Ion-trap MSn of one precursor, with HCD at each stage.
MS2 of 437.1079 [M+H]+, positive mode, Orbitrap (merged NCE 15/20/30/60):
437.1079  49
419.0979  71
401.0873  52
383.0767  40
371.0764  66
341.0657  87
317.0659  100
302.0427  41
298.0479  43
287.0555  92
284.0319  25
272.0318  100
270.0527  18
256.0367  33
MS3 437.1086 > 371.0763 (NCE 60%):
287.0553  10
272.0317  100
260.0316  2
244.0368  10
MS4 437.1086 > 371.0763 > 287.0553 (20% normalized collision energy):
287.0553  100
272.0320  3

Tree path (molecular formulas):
C20H21O11+ -(CH6O3)-> C19H15O8+ -(C4H4O2)-> C15H11O6+
- What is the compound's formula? C20H20O11
- Proper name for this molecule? Irisxanthone
- Molecular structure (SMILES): COc1c(O)ccc2c(=O)c3c(O)c(C4OC(CO)C(O)C(O)C4O)c(O)cc3oc12
